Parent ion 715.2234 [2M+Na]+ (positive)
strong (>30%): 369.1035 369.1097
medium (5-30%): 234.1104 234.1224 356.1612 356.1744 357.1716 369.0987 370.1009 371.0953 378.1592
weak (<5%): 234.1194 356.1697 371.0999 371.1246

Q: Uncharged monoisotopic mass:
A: 346.1163
Q: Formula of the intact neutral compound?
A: C15H20F2N2O3S
Q: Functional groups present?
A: sulfone, urea, benzene ring, aryl fluoride
Q: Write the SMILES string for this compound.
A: O=C(NCCc1c(F)cccc1F)NCC1CCS(=O)(=O)CC1
Q: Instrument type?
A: Bruker timsTOF Pro 2
Q: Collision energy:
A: 40 eV
Q: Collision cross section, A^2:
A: 246.2
